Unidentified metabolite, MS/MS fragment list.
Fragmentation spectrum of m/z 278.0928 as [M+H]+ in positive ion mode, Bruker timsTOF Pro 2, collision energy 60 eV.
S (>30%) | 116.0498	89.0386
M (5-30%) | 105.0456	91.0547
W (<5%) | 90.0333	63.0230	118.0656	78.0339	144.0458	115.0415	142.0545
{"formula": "C16H11N3O2", "smiles": "N#Cc1ccc(O)c(NC(=O)c2cccc3cc[nH]c23)c1"}
